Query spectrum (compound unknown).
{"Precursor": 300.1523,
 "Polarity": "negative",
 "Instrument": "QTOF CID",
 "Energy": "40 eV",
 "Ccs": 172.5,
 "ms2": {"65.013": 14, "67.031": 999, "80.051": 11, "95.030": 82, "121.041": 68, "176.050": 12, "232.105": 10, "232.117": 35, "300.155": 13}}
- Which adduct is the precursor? [M-H]-
- What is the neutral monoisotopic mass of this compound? 301.1590
- Composition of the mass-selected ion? C17H19FN3O-
- Which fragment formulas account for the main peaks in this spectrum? 121.041 C6H5N2O-; 95.030 C6H4F-
- Label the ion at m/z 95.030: C6H4F-
- Which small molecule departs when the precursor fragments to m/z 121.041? C11H14FN
- Based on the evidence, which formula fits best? C17H20FN3O
- Unsaturation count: 9
- Annotated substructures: amide, benzene ring, pyrazole, aryl fluoride
- Structure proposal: O=C(CCn1cccn1)NC(c1ccc(F)cc1)C1CCC1
